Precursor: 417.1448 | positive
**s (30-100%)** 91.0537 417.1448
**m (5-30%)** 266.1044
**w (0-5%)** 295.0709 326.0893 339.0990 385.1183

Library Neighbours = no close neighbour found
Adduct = [M+H]+
Candidate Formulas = C24H20N2O5 (+0.7 ppm), C10H22F5N6O4P (+3.6 ppm), C9H18F6N8O4 (+4.8 ppm); 101 CHNOPSFCl formulas within 5 ppm
Formula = C24H20N2O5
Diagnostic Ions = 91.0537 = benzyl/tropylium
Class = Azoles / Pyrazoles
Smiles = COC(=O)c1ccc(Oc2cn[nH]c2-c2ccc(OCc3ccccc3)cc2O)cc1
Name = methyl 4-({3-[4-(benzyloxy)-2-hydroxyphenyl]-1H-pyrazol-4-yl}oxy)benzoate
Instrument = Orbitrap ID-X
Collision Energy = NCE 20%
